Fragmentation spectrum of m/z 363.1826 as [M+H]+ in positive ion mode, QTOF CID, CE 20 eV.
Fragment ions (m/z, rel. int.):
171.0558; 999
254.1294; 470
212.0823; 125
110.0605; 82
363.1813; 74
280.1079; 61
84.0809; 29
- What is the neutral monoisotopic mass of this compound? 362.1743
- Which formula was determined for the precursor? C21H23N4O2+
- Which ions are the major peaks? 254.1294 C15H16N3O+; 212.0823 C12H10N3O+; 171.0558 C10H7N2O+
- What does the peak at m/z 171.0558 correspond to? C10H7N2O+
- Which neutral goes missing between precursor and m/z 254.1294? C6H7NO
- What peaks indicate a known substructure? 84.0809 = tetrahydropyridinium (piperidine type)
- Formula: C21H22N4O2
- RDBE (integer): 13
- Which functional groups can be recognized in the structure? amide; benzene ring; pyridine; piperidine; pyrazole
- Structure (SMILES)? Cc1ccc(OC2CCN(C(=O)c3c[nH]nc3-c3ccccc3)CC2)nc1
- Compound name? 5-methyl-2-{[1-(3-phenyl-1H-pyrazole-4-carbonyl)piperidin-4-yl]oxy}pyridine
